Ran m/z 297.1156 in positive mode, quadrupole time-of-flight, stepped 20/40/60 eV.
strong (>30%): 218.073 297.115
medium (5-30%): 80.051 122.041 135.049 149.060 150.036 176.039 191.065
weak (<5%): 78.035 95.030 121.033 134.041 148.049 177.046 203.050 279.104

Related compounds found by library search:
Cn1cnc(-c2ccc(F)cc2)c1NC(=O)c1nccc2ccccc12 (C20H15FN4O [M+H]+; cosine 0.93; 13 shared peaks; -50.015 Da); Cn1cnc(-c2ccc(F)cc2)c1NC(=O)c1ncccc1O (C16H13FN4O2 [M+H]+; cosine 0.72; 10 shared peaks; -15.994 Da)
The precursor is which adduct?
[M+H]+
Best-fit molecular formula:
C16H13FN4O
Precursor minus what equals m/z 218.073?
C5H5N
What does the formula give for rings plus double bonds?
12
Canonical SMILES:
Cn1cnc(-c2ccc(F)cc2)c1NC(=O)c1ccccn1
